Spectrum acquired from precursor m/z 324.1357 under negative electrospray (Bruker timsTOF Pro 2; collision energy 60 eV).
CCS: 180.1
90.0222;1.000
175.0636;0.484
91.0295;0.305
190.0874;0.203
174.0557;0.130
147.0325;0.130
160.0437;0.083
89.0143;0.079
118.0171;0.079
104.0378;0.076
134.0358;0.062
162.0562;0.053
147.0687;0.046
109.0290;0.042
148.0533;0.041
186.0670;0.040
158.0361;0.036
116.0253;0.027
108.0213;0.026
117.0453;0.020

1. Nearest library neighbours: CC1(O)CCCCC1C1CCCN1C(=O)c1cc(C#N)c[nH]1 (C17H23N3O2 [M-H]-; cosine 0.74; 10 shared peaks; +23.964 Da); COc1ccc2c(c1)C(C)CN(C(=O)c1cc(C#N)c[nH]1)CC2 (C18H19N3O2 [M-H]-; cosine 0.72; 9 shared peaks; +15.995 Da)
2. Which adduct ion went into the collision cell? [M-H]-
3. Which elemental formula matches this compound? C18H19N3O3
4. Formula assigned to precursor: C18H18N3O3-
5. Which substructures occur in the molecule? amide; methoxy; nitrile; benzene ring; pyrrolidine
6. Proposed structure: COc1cc(OC)cc(C2CCN(C(=O)c3cc(C#N)c[nH]3)C2)c1
7. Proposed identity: 5-[3-(3,5-dimethoxyphenyl)pyrrolidine-1-carbonyl]-1H-pyrrole-3-carbonitrile
